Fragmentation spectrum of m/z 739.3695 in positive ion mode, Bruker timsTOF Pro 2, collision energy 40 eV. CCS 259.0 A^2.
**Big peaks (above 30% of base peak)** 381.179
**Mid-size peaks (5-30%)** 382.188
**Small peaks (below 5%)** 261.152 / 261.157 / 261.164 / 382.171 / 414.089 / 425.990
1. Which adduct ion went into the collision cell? [2M+Na]+
2. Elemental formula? C20H26N2O4
3. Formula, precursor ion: C40H52N4NaO8+
4. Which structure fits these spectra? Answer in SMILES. O=C(c1ccccc1O)N1CCN(C(=O)C2CC2)C2(CCOCC2)CC1
